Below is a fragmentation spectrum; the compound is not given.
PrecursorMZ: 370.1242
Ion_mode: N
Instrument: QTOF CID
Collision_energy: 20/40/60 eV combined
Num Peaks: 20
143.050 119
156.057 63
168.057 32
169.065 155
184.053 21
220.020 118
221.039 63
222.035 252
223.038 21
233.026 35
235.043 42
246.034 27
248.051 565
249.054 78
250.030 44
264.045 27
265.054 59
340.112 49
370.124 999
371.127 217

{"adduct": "[M-H]-", "neutral_losses": "CH2O (formaldehyde) to 340.112", "formula": "C19H21N3O3S", "smiles": "Cc1ccccc1CC(CO)Nc1ncnc2ccc(S(C)(=O)=O)cc12"}
